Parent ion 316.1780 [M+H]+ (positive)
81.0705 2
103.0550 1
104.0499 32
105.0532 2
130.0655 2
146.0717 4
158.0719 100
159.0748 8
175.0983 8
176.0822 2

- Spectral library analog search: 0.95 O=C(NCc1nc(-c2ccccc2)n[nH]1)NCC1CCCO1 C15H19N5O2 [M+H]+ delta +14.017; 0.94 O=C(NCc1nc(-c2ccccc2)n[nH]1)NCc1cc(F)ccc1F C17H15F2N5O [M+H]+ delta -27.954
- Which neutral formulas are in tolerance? C16H21N5O2 (+3.8 ppm), C8H26ClN9S (-4.2 ppm), C16H29NOS2 (+5.3 ppm), C13H25ClF3N3 (+5.8 ppm), C13H27F2NO3S (+8.7 ppm); 22 CHNOPSFCl formulas within 10 ppm
- What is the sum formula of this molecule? C16H21N5O2
- Assigned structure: O=C(NCc1nc(-c2ccccc2)n[nH]1)NC1CCC(O)CC1
- Instrument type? Bruker timsTOF Pro 2
- Energy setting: 40 eV
- CCS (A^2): 184.3
